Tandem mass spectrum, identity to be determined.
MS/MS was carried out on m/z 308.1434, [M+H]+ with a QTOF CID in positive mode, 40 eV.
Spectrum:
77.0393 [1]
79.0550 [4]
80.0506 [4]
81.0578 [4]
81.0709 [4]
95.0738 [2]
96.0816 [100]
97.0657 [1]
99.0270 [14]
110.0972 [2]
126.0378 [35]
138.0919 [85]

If [M+H]+ is correct, the neutral compound is 308.1434 - 1.0073 = 307.1361 Da.
Taking C15H21N3O2S from the 30 candidates at 10 ppm (+2.2 ppm error, RDBE 7).
Candidate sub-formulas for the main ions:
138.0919 C8H12NO+, loss of C7H10N2OS
126.0378 C6H8NS+, loss of C9H14N2O2
96.0816 C6H10N+, loss of C9H12N2O2S
81.0578 C5H7N+, loss of C10H15N2O2S
80.0506 C5H6N+, loss of C10H16N2O2S
Pretty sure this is 2-(3,5-dimethyl-1,2-oxazol-4-yl)-N-[(5-ethyl-1,3-thiazol-2-yl)methyl]-2-methylpropanamide, C15H21N3O2S, SMILES Cc1noc(C)c1C(C)(C)C(=O)NCc1ncc(CC)s1.
